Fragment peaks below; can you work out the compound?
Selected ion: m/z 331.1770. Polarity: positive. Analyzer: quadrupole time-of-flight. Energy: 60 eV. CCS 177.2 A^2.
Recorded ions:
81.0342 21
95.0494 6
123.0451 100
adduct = [M+H]+
formula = C17H22N4O3
smiles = Cc1cc(C(=O)N2CCC(c3cc(O)nc(N(C)C)n3)C2)c(C)o1
name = 2-(dimethylamino)-6-[1-(2,5-dimethylfuran-3-carbonyl)pyrrolidin-3-yl]pyrimidin-4-ol
